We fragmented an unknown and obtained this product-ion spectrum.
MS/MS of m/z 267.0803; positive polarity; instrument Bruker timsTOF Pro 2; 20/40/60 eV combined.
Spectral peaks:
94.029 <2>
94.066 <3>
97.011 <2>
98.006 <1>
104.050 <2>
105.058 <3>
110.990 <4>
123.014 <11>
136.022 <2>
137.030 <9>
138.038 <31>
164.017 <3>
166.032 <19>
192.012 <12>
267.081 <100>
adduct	[M+H]+
formula	C12H14N2O3S
smiles	Cc1sc(-c2ccco2)nc1C(=O)NCCCO
